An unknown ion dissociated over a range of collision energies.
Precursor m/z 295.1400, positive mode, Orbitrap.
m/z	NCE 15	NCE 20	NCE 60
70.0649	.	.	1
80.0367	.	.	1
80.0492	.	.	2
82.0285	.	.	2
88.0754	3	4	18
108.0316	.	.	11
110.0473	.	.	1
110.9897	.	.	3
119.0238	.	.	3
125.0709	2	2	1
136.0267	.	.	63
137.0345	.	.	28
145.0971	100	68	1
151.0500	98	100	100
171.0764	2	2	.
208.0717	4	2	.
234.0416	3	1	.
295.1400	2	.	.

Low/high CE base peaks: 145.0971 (C6H13N2O2+) / 151.0500 (C7H7N2O2+).
Adduct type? [M+H]+. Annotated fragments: 151.0500 C7H7N2O2+, 145.0971 C6H13N2O2+, 137.0345 C6H5N2O2+, 136.0267 C6H4N2O2+, 108.0316 C5H4N2O+, 88.0754 C4H10NO+. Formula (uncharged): C13H18N4O4. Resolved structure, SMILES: COc1ccc(NC(=O)NCC(=O)N2CCOCC2)cn1.
